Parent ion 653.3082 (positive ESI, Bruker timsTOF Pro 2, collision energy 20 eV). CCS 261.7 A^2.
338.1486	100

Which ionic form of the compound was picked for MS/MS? [2M+Na]+
Determine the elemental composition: C17H21N3O3
